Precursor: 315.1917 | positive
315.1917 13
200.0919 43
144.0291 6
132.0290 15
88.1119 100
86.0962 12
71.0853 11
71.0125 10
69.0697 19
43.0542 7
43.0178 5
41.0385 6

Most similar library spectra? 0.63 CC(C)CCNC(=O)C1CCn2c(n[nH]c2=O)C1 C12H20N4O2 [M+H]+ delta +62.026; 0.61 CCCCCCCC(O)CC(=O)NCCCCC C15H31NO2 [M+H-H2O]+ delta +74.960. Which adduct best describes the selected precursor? [M+H]+. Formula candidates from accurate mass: C15H26N2O5 (+0.8 ppm), C10H27ClN6O3 (+3.5 ppm), C9H27N6O4P (+4.1 ppm); 12 CHNOPSFCl formulas within 5 ppm. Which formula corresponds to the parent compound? C15H26N2O5. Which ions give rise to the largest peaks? 200.0919 C9H14NO4+, 132.0290 C4H6NO4+, 88.1119 C5H14N+, 86.0962 C5H12N+, 69.0697 C5H9+. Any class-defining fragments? 86.0962 = leucine/isoleucine immonium. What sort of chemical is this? Organic acids and derivatives > Carboxylic acids and derivatives > Amino acids, peptides, and analogues. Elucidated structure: O=C(O)C1OC1C(=O)NC(CC(C)C)C(=O)NCCC(C)C. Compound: e-64c. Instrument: Orbitrap ID-X. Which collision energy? NCE 20/30/60 merged.
